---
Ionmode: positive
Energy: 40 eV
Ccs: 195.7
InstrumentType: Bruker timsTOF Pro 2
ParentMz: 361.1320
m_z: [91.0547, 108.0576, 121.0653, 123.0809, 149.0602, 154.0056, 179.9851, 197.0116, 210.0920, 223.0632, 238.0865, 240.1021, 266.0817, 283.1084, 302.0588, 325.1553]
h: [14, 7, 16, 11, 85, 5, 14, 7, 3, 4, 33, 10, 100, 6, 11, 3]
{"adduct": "[M+H]+", "formula": "C19H21ClN2O3", "smiles": "COc1cc(C(=O)Nc2cc(C(=O)NC(C)C)ccc2Cl)ccc1C"}
